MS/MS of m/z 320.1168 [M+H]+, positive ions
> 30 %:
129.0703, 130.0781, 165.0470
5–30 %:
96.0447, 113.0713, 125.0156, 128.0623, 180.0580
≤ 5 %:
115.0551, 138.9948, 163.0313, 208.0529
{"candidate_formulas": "C16H18ClN3O2 (+2.4 ppm), C10H20ClF2N3O4 (-4.8 ppm), C11H18ClF4N3O (+6.5 ppm); 54 CHNOPSFCl formulas within 10 ppm", "formula": "C16H18ClN3O2", "fragments": "180.0580 C10H11ClN+, 165.0470 C10H10Cl+, 130.0781 C10H10+, 129.0703 C10H9+, 128.0623 C10H8+, 125.0156 C7H6Cl+, 113.0713 C5H9N2O+, 96.0447 C5H6NO+", "smiles": "Cc1cc(CNC(=O)N2CCCC2c2cccc(Cl)c2)no1", "instrument": "Bruker timsTOF Pro 2", "collision_energy": "40 eV", "ccs": "172.4"}
